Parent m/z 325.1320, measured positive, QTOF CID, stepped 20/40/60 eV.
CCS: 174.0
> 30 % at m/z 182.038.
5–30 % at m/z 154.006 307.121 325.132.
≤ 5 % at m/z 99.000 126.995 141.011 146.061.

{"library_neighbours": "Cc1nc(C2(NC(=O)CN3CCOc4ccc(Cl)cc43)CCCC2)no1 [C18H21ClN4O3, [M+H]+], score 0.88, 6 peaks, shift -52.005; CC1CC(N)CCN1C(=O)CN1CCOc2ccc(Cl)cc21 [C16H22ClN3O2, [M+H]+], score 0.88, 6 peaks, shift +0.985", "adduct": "[M+H]+", "formula": "C16H21ClN2O3", "fragments": "307.121 C16H20ClN2O2+, 182.038 C9H9ClNO+, 154.006 C7H5ClNO+", "smiles": "CN(CC1(CO)CC1)C(=O)CN1CCOc2ccc(Cl)cc21"}
